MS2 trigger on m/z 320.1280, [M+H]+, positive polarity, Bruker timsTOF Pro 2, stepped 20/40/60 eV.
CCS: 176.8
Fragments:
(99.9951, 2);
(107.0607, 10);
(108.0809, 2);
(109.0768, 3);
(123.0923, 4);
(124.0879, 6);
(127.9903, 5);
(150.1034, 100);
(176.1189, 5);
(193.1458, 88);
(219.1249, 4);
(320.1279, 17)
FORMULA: C15H18ClN5O
SMILES: Cc1cc(C)nc(N2CCN(C(=O)c3cc(Cl)c[nH]3)CC2)n1
